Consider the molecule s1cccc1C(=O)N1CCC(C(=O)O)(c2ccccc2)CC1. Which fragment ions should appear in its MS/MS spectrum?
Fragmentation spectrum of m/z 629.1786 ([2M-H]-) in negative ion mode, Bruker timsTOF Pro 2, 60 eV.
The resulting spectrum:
dominant (above 30% of base peak): 82.995 [C4H3S-],186.093 [C12H12NO-],270.096 [C16H16NOS-] | intermediate (5-30%): 140.018 [C6H6NOS-],152.015 | minor (below 5%): 108.046 [C6H6NO-],158.096 [C11H12N-],168.082 [C12H10N-],182.059,268.080 [C16H14NOS-]
